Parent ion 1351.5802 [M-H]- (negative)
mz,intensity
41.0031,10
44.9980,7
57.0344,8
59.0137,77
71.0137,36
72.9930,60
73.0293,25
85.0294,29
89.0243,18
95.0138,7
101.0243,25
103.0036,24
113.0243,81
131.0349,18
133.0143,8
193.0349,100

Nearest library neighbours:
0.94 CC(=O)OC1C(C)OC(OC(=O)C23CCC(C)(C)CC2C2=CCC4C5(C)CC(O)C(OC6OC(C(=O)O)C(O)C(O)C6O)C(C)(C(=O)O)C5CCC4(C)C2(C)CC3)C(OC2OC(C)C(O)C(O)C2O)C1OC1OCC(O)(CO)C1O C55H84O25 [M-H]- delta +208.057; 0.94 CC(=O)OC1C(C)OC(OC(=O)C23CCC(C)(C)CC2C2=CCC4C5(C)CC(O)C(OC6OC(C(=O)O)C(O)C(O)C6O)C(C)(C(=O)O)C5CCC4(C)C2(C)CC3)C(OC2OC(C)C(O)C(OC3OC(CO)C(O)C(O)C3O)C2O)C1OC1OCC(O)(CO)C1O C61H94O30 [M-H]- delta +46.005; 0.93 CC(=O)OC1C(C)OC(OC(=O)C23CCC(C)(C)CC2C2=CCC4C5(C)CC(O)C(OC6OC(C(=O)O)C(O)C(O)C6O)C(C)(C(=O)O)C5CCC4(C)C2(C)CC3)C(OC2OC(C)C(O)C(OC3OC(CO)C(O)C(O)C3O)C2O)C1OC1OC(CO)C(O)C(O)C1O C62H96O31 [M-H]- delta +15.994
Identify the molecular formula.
C62H96O32
Fragmentation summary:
193.0349 C6H9O7-, 113.0243 C5H5O3-, 59.0137 C2H3O2-
Any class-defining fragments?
113.0243 = hexuronic-acid or hexose ring fragment, 59.0137 = acetate or sugar cross-ring ion
How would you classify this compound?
Lipids and lipid-like molecules > Prenol lipids > Terpene glycosides
Anyone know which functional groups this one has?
carboxylic acid, ester, alcohol, glycoside
Give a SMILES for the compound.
CC(=O)OC1C(C)OC(OC(=O)C23CCC4(C)C(=CCC5C6(C)CC(O)C(OC7OC(C(=O)O)C(O)C(O)C7O)C(C)(C(=O)O)C6CCC54C)C2CC(C)(C)CC3O)C(OC2OC(C)C(O)C(OC3OC(CO)C(O)C(O)C3O)C2O)C1OC1OC(CO)C(O)C(O)C1O
Instrument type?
Orbitrap ID-X, MSn scans merged into one pseudo-MS2
CE:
NCE 20/30/40/45/60 merged
